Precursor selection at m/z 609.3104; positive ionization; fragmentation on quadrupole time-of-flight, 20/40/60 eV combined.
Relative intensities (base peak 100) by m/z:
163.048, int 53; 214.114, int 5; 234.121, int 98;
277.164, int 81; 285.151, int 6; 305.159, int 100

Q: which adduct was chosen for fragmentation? [2M+H]+
Formula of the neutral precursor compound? C13H19F3N4O
Which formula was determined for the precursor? C26H39F6N8O2+
What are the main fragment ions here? 305.159 C13H20F3N4O+, 277.164 C12H20F3N4+, 234.121 C10H15F3N3+
Which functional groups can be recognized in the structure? lactam; tertiary amine; pyrazole; trifluoromethyl
Structure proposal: CCC1C(=O)NCCCN1Cc1cc(C(F)(F)F)nn1C
